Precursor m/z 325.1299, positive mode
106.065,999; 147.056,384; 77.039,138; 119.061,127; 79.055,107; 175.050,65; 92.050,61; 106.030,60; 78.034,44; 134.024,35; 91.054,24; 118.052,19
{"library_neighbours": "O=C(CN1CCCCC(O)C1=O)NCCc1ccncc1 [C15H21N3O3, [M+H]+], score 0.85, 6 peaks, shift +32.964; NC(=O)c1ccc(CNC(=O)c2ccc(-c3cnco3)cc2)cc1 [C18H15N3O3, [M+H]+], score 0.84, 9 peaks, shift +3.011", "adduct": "[M+H]+", "formula": "C17H16N4O3", "fragments": "147.056 C8H7N2O+, 106.065 C7H8N+, 77.039 C6H5+", "diagnostic_ions": "91.054 = benzyl/tropylium, 77.039 = phenyl", "smiles": "Cn1cc(C(=O)NCc2ccc(C(N)=O)cc2)c(-c2ccoc2)n1", "name": "N-[(4-carbamoylphenyl)methyl]-3-(furan-3-yl)-1-methyl-1H-pyrazole-4-carboxamide", "instrument": "Bruker timsTOF Pro 2", "collision_energy": "60 eV", "ccs": "181.5"}
